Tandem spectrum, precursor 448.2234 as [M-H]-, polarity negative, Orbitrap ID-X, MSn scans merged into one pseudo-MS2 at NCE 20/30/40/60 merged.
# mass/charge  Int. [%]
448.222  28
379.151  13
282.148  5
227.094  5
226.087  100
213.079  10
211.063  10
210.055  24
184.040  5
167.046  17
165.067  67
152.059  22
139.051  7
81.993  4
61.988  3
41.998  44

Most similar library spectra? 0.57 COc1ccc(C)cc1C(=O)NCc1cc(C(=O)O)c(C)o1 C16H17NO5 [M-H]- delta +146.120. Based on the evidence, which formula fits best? C26H31N3O4. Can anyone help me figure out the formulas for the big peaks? 379.151 C21H21N3O4-, 226.087 C14H12NO2-, 213.079 C13H11NO2-, 211.063 C13H9NO2-, 210.055 C13H8NO2-, 165.067 C8H9N2O2-, 152.059 C7H8N2O2-, 41.998 CNO-.
